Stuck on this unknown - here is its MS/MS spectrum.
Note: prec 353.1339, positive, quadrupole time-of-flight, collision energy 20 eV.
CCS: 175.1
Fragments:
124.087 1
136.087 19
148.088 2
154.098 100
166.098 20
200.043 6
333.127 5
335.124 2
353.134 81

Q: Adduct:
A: [M+H]+
Q: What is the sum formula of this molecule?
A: C15H15F3N6O
Q: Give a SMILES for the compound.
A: Cc1nnc(C2OCCC2CNc2ccc(C(F)(F)F)c(C#N)n2)[nH]1
